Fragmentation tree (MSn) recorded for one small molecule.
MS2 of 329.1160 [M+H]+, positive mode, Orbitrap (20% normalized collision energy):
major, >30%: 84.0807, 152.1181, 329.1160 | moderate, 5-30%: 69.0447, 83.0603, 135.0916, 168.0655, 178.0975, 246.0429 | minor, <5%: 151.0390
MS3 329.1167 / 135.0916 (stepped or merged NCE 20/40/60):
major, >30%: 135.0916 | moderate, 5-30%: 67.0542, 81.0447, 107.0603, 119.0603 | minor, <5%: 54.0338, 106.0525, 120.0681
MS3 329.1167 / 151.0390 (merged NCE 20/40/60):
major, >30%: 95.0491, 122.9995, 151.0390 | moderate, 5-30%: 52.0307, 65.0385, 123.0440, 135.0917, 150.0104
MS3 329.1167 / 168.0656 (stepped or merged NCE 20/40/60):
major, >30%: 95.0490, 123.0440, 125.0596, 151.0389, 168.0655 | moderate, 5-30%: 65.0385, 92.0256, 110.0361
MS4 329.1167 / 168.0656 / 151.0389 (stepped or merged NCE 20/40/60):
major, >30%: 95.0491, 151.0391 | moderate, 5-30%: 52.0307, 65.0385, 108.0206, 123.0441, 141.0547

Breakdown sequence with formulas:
C17H18ClN4O+, minus C9H7ClN2O gives C8H11N2+
FORMULA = C17H17ClN4O
SMILES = O=C(c1cc2cc(Cl)ccc2[nH]1)N1CCCCC1c1ncc[nH]1
